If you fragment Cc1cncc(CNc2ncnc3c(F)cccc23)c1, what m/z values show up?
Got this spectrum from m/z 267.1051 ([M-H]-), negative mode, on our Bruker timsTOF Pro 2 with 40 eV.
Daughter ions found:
160.032	999 "C8H3FN3-"
141.033	202 "C8H3N3-"
120.026	158
140.025	139 "C8H2N3-"
147.037	99 "C8H4FN2-"
134.029	92
114.022	91
100.018	70
267.103	47 "C15H12FN4-"
92.049	47 "C6H6N-"
149.051	38 "C8H6FN2-"
156.058	23 "C9H6N3-"
250.078	20 "C15H9FN3-"
Collision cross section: 173.8
